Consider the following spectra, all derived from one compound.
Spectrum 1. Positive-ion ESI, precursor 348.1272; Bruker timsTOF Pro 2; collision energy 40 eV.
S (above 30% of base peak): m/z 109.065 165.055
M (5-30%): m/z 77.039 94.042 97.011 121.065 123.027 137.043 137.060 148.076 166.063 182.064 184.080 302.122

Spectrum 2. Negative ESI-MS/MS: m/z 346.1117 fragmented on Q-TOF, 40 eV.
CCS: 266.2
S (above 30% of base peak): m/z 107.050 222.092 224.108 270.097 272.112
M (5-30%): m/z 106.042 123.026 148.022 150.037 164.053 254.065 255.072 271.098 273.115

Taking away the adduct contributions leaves 347.1199 from 348.1272 as [M+H]+, 347.1190 from 346.1117 as [M-H]-.
What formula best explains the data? C18H21NO4S
Assigned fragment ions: from the [M+H]+ precursor, 302.122 C17H20NO2S+, 184.080 C9H14NOS+, 165.055 C9H9O3+, 137.060 C8H9O2+, 109.065 C7H9O+
Structure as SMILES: COc1cccc(C(C(=O)O)N2CC(CO)C(c3ccsc3)C2)c1
